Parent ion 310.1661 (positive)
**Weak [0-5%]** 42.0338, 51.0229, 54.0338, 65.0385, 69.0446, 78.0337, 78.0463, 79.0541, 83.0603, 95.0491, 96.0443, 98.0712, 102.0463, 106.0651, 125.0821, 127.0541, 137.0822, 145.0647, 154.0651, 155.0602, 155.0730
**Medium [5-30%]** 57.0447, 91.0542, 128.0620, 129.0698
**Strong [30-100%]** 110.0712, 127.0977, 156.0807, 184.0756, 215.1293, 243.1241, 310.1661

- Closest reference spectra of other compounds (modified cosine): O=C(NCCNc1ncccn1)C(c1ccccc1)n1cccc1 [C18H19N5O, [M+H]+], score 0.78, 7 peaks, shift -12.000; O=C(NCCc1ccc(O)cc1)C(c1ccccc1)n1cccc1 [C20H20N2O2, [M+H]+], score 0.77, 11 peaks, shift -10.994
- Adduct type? [M+H]+
- Exact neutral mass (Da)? 309.1590
- Identify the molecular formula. C17H19N5O
- m/z 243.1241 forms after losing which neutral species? C4H5N
- What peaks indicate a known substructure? 91.0542 = benzyl/tropylium
- Functional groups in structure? amide, benzene ring
- What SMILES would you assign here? c1cccc(C(C(=O)NCCc2ncn(C)n2)n2cccc2)c1
- MS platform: Orbitrap ID-X, MSn scans merged into one pseudo-MS2
- Which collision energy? stepped or merged NCE 20/30/40/60
